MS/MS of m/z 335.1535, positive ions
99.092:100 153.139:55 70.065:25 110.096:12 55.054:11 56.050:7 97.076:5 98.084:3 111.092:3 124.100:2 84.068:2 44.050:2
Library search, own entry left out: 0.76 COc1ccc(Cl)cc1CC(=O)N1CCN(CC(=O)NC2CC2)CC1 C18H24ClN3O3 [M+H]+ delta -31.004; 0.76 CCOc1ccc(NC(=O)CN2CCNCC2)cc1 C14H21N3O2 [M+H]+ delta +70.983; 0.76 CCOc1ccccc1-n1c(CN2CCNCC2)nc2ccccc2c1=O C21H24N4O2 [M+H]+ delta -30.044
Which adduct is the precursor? [M+H]+
Theoretical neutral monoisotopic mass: 334.1463
Candidate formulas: C16H22N4O2S (-0.4 ppm), C15H24ClFN2O3 (+0.8 ppm), C13H26ClF3N2S (+1.5 ppm), C13H23FN4O3S (-3.8 ppm), C18H23ClN2O2 (+4.2 ppm); 26 CHNOPSFCl formulas within 5 ppm
Suggest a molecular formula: C16H22N4O2S
What's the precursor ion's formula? C16H23N4O2S+
Major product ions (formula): 153.139 C9H17N2+, 110.096 C7H12N+, 99.092 C5H11N2+, 70.065 C4H8N+, 55.054 C4H7+
Predicted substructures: tertiary amine; aniline nitrogen; sulfonamide; benzene ring; piperazine
SMILES: O=S1(=O)N=C(CN2CCN(CC3CC3)CC2)Nc2ccccc21
MS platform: Orbitrap ID-X
Which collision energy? 45% (normalized)
